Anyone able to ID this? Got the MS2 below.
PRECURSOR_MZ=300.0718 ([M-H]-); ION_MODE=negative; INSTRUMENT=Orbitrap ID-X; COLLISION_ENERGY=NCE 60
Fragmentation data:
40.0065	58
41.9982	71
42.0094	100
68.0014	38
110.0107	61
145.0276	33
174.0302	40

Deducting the [M-H]- adduct from the precursor gives 300.0718 + 1.0073 = 301.0791 Da.
Elemental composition C11H10F3N5O2 (+1.4 ppm, RDBE 8), picked from 20 formulas within 5 ppm.
Subformula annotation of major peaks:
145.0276 C7H4F3-, loss of C4H5N5O2
110.0107 C2N5O-, loss of C9H9F3O
41.9982 CNO-, loss of C10H9F3N4O; cyanate
Likely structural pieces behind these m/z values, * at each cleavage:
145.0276 *c1ccccc1C(F)(F)F
110.0107 *C(=O)Nc1nn[nH]n1
The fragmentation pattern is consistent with C(F)(F)(F)c1ccccc1C(OC)C(=O)Nc1nn[nH]n1, formula C11H10F3N5O2.
